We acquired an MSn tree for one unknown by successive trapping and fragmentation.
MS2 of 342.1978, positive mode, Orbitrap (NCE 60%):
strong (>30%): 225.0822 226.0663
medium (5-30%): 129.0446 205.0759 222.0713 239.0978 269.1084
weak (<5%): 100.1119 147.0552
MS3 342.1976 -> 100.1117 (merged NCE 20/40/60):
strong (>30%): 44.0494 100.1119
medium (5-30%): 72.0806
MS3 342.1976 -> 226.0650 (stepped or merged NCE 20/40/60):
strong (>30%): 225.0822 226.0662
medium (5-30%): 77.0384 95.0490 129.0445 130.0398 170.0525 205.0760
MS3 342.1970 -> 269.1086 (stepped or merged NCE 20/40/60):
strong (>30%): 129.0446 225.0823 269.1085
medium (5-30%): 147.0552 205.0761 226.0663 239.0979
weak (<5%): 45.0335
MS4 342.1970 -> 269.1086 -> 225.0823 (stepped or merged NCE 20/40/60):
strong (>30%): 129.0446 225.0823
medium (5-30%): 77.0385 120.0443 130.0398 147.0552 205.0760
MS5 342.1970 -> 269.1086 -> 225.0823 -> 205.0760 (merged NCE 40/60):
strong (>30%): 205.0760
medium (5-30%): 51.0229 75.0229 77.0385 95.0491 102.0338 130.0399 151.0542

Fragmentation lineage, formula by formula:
C20H25FN3O+ -(C14H11FN2O)-> C6H14N+
C20H25FN3O+ -(C4H11N)-> C16H14FN2O+ -(C2H4O)-> C14H10FN2+ -(FH)-> C14H9N2+
{"adduct": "[M+H]+", "formula": "C20H24FN3O", "smiles": "CCN(CC)CCN1C(=O)c2ccccc2NC1c1cccc(F)c1"}
